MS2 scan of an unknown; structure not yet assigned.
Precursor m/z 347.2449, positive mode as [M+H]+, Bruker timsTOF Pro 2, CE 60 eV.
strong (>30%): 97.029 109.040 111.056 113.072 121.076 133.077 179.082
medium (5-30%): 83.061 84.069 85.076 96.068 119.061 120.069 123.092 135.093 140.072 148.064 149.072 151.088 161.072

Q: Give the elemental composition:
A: C19H30N4O2
Q: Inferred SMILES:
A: Cn1ccnc1C1OCCC1C(=O)N1CCN(C2CCCCC2)CC1
Q: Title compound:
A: 1-cyclohexyl-4-[(2R,3R)-2-(1-methyl-1H-imidazol-2-yl)oxolane-3-carbonyl]piperazine
